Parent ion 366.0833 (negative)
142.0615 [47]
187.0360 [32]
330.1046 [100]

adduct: [M+Cl]-
candidate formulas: C12H21N5O2S2 (+0.7 ppm), C12H18F5N3S (-0.8 ppm), C10H22ClN3O7 (-2.2 ppm); 31 CHNOPSFCl formulas within 5 ppm
formula: C12H21N5O2S2
precursor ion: C12H21ClN5O2S2-
fragments: 142.0615 C5H8N3O2-
class: Thiazoles
groups: tertiary amine; nitro; thioether; thiazole
smiles: CNC(=C[N+](=O)[O-])NCCSCc1csc(CN(C)C)n1
name: Axid Ar
instrument: Orbitrap ID-X
collision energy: NCE 20
